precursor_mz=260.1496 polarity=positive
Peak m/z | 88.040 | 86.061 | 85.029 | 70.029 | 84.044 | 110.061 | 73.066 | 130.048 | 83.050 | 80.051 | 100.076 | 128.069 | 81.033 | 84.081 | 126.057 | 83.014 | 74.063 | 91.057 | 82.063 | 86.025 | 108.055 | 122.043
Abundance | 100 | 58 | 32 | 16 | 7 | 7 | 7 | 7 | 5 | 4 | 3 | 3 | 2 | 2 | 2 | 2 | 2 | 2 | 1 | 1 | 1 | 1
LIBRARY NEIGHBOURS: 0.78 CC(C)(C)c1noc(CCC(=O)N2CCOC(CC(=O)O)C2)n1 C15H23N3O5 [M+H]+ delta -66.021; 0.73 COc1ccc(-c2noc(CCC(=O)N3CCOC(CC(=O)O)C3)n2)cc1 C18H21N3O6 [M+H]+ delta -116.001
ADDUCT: [M+H]+
FORMULA: C12H21NO5
FRAGMENTS: 110.061 C6H8NO+; 88.040 C3H6NO2+; 86.061 C4H8NO+; 85.029 C4H5O2+; 84.044 C4H6NO+; 83.050 C5H7O+; 73.066 C4H9O+; 70.029 C3H4NO+
DIAGNOSTIC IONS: 100.076 = methylene-morpholinium
SMILES: COC(C)(C)CC(=O)N1CCOC(CC(=O)O)C1
INSTRUMENT: Bruker timsTOF Pro 2
COLLISION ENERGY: 60 eV
CCS: 157.3
